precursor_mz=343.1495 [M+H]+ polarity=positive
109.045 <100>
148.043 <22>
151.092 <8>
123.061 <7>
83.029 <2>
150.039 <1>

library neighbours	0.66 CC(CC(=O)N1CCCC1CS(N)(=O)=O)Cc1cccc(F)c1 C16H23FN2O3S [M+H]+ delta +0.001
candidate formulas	C16H23FN2O3S (+2.6 ppm), C12H22N8S2 (+3.9 ppm), C27H18 (+4.0 ppm), C14H20F2N6S (-4.7 ppm); 62 CHNOPSFCl formulas within 10 ppm
formula	C16H23FN2O3S
fragments	151.092 C10H12F+, 148.043 C5H10NO2S+, 109.045 C7H6F+
smiles	CC(C)C(NC(=O)CN1CCS(=O)(=O)CC1)c1ccc(F)cc1
instrument	Bruker timsTOF Pro 2
collision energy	40 eV
ccs	187.1
